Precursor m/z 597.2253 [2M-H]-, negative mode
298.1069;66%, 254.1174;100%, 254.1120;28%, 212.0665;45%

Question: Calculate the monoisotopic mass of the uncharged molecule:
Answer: 299.1158
Question: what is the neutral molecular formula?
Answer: C17H17NO4
Question: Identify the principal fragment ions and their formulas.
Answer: 298.1069 C17H16NO4-; 254.1174 C16H16NO2-
Question: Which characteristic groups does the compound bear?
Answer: carboxylic acid; amide; benzene ring; morpholine
Question: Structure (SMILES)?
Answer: O=C(O)CC1COCCN1C(=O)c1cccc2ccccc12
Question: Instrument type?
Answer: Bruker timsTOF Pro 2
Question: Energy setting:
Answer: 60 eV
Question: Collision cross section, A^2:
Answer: 233.4
